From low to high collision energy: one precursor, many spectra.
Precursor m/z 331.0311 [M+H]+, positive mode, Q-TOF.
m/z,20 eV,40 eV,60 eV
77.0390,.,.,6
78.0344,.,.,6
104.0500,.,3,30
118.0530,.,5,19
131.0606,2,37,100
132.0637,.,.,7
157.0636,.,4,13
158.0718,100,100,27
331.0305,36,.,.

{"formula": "C13H11BrN6", "smiles": "Brc1cncnc1NCc1cccnc1-n1cccn1"}
